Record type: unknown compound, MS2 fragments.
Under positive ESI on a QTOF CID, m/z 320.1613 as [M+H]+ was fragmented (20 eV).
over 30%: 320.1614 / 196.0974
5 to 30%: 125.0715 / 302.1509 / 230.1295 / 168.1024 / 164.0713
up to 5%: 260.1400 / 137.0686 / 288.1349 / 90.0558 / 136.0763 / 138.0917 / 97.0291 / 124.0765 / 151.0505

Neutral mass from [M+H]+: 320.1613 - 1.0073 = 319.1540 Da.
Even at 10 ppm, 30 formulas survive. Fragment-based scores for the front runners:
C9H21N9O2S +0.4 ppm, 89%
C16H21N3O4 +2.6 ppm, 97%
C11H22ClN7O2 +5.2 ppm, 89%
C10H22N7O3P +5.8 ppm, 96%
C9H18FN9O3 +7.4 ppm, 84%
Consensus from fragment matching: C16H21N3O4 (+2.6 ppm error, RDBE 8).
With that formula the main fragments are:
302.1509 C16H20N3O3+, loss of water (H2O)
260.1400 C14H18N3O2+, loss of C2H4O2
230.1295 C13H16N3O+, loss of C3H6O3
196.0974 C10H14NO3+, loss of C6H8N2O
168.1024 C9H14NO2+, loss of C7H8N2O2
164.0713 C9H10NO2+, loss of C7H12N2O2
125.0715 C6H9N2O+, loss of C10H13NO3
Which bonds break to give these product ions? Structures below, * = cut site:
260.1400 *CC(=O)N1C2CCC1C(C(=O)Nc1ccc(*)nc1)C2
196.0974 *C(=O)C1CC2CCC1N2C(=O)COC
168.1024 *C1CC2CCC1N2C(=O)COC
164.0713 *CC(=O)N1C2CCC1C(C(*)=O)C2
Result: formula C16H21N3O4, SMILES COCC(=O)N1C2CCC1C(C(=O)Nc1ccc(OC)nc1)C2
Stereo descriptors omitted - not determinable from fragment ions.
